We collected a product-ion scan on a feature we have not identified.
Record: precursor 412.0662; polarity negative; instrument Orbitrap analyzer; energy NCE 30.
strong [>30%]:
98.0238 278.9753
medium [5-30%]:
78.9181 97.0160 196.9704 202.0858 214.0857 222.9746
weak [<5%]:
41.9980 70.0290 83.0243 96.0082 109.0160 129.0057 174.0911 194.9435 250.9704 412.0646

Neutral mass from [M-H]-: 412.0662 + 1.0073 = 413.0735 Da.
The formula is C20H20BrN3O2 (-1.0 ppm, RDBE 12).
Working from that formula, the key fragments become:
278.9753 C11H8BrN2O2-, loss of C9H11N
202.0858 C12H12NO2-, loss of C8H7BrN2
196.9704 C7H6BrN2-, loss of C13H13NO2
98.0238 C4H4NO2-, loss of C16H15BrN2
78.9181 Br-, loss of C20H19N3O2; bromide
Fragment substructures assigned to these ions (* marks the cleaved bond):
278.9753 *C(=O)CC(*)C(=O)NN=Cc1ccc(Br)cc1
196.9704 *NN=Cc1ccc(Br)cc1
Conclusion: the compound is c1cc(Br)ccc1C=NNC(=O)C1CC(=O)N(c2ccc(C)cc2C)C1, formula C20H20BrN3O2.
